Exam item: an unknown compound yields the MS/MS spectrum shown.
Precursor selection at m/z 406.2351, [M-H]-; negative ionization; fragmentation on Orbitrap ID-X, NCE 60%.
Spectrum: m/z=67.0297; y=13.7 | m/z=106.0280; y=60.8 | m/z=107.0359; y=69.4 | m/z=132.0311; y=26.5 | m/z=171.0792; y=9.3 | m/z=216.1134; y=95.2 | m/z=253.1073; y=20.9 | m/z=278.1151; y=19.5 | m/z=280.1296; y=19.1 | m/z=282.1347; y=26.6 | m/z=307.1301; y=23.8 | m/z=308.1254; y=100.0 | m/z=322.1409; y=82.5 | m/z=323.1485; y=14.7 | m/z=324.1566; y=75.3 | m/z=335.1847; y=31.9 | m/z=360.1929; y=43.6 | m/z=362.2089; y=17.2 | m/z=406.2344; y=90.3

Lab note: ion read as [M-H]-, so M = 406.2351 + 1.0073 = 407.2424 Da.
Note: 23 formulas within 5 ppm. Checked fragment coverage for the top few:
C14H33N9O3S -0.8 ppm, 67%
C22H37N3S2 -1.3 ppm, 57%
C18H34FN3O6 -1.9 ppm, 58%
C22H29N7O -2.4 ppm, 97%
C24H32F3NO -3.0 ppm, 57%
C22H29N7O accounts for the largest share of fragment intensity and is selected (-2.4 ppm, RDBE 12).
The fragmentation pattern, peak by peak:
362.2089 C20H24N7-, loss of C2H4O
360.1929 C20H22N7-, loss of C2H6O
324.1566 C16H18N7O-, loss of C6H10
322.1409 C16H16N7O-, loss of C6H12
308.1254 C15H14N7O-, loss of C7H14
307.1301 C16H15N6O-, loss of C6H13N
280.1296 C14H14N7-, loss of C8H14O
278.1151 C14H12N7-, loss of C8H16O
132.0311 C5H2N5-, loss of C17H26N2O
This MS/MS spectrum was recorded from Cc1cc(N2CCOCC2)ccc1Nc1nc(NC2CCCCC2)c2[nH]cnc2n1, which has the formula C22H29N7O.
